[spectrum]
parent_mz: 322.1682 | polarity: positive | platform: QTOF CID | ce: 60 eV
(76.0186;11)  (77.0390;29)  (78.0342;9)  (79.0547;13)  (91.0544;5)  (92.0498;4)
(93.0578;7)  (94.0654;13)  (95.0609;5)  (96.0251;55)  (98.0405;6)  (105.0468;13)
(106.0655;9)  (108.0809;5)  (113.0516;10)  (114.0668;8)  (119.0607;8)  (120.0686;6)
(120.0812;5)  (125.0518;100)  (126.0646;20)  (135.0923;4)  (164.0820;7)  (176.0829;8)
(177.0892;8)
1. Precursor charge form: [M+H]+
2. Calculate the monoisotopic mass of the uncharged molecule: 321.1601
3. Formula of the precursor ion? C15H21FN5O2+
4. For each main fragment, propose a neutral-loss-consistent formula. 125.0518 C6H6FN2+; 96.0251 C5H3FN+; 94.0654 C6H8N+; 79.0547 C6H7+; 77.0390 C6H5+
5. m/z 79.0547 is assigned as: C6H7+
6. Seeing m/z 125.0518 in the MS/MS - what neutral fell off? C9H15N3O2
7. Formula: C15H20FN5O2
8. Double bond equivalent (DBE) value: 8
9. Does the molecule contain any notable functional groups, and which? alcohol; aniline nitrogen; pyridine; aryl fluoride
10. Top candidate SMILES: Cn1nc(C2CC(O)C(CNc3ncccc3F)C2)n(C)c1=O
